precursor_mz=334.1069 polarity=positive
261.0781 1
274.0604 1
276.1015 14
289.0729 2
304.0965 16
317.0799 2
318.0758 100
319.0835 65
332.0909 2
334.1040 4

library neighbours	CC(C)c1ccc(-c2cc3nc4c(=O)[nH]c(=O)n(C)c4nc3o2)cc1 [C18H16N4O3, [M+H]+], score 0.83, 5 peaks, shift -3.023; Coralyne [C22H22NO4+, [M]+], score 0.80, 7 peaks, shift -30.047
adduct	[M+H]+
formula	C20H15NO4
precursor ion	C20H16NO4+
fragments	319.0835 C19H13NO4+, 318.0758 C19H12NO4+, 304.0965 C19H14NO3+, 276.1015 C18H14NO2+
np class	Alkaloids > Tyrosine alkaloids > Isoquinoline alkaloids
smiles	c12ccc3c(c1CN(C)c1c-2ccc2cc4c(cc12)OCO4)OCO3
name	Dihydrosanguinarine
main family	Papaveraceae
instrument	Orbitrap ID-X
collision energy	NCE 45
